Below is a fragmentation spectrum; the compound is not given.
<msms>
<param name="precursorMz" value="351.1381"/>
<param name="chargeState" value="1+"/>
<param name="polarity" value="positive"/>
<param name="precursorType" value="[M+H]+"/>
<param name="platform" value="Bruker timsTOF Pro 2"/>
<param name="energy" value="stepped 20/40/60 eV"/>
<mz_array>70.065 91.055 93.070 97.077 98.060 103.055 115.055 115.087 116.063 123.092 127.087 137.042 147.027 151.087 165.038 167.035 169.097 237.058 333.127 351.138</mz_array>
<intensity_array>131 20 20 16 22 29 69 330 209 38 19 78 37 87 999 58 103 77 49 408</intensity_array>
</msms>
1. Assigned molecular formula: C17H22N2O4S
2. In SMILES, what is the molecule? O=C(CCS(=O)(=O)c1ccc2c(c1)CCC2)NC1CCCNC1=O
